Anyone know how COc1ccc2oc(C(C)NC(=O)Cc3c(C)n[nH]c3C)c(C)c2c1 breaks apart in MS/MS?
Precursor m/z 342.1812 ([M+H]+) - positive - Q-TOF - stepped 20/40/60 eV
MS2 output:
mz_values: [68.0504,91.0549,109.0766,121.0654,131.0499,137.0716,146.0734,154.0982,161.0607,161.0971,174.0683,189.0918,342.1822]
intensity_values: [2,3,70,2,2,8,8,14,4,3,6,73,100]
CCS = 179.3
